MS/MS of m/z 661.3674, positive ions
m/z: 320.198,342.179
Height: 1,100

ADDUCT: [2M+Na]+
FORMULA: C17H25N3O3
PRECURSOR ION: C34H50N6NaO6+
FRAGMENTS: 342.179 C17H25N3NaO3+
RDBE: 7
INSTRUMENT: Bruker timsTOF Pro 2
COLLISION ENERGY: 20 eV
CCS: 245.0
